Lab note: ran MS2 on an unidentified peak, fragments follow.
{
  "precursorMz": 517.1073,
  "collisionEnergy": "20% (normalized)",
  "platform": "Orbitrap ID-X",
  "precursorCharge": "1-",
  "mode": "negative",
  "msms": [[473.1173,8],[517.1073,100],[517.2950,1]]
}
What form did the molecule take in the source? [M-H]-. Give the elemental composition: C27H20ClFN4O4. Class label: Organoheterocyclic compounds > Benzazepines. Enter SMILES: COc1cc(Nc2ncc3c(n2)-c2ccc(Cl)cc2C(c2c(F)cccc2OC)=NC3)ccc1C(=O)O. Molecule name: Alisertib.
